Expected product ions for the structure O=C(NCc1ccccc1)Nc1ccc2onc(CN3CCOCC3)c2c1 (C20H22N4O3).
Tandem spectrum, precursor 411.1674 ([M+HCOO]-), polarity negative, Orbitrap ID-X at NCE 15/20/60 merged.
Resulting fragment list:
strong (>30%): 132.032 265.085 365.161
medium (5-30%): 44.998 221.071
weak (<5%): 232.109
